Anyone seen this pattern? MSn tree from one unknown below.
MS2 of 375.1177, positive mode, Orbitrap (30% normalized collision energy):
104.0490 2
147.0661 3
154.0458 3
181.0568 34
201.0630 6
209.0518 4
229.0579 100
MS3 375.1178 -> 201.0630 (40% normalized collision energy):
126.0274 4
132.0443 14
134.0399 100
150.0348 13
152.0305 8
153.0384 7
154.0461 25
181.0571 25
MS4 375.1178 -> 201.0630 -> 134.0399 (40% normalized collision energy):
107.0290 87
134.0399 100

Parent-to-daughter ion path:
C17H14F3N6O+ -(C8H6N4O)-> C9H8F3N2+ -(CH3F2N)-> C8H5FN+
Adduct: [M+H]+
Formula: C17H13F3N6O
Class: Organoheterocyclic compounds > Azoles > Tetrazoles
Smiles: O=C(Cn1nnc(-c2ccccc2)n1)NN=Cc1ccccc1C(F)(F)F
